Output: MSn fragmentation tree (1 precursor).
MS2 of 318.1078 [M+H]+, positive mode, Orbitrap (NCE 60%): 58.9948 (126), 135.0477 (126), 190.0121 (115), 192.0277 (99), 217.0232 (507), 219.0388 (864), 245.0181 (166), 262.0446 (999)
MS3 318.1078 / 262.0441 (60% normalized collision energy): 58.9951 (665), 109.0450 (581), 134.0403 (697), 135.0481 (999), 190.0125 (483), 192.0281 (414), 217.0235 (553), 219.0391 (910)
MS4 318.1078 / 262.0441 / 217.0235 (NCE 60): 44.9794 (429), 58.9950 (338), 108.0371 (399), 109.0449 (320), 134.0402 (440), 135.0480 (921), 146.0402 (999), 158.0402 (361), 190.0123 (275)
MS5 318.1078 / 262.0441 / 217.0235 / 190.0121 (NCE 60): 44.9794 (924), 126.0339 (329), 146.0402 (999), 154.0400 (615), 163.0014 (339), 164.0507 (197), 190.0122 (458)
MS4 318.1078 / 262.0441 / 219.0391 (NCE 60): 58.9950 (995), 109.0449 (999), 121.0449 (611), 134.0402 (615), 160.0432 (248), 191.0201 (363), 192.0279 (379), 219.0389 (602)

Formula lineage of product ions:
C16H17FN3OS+, minus C4H8 gives C12H9FN3OS+, minus CH3NO gives C11H6FN2S+, minus CHN gives C10H5FNS+
C16H17FN3OS+, minus C4H8 gives C12H9FN3OS+, minus CHNO gives C11H8FN2S+
Give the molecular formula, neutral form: C16H16FN3OS
Structure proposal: CC(C)(C)NC(=O)c1csc2nc(-c3ccc(F)cc3)cn12
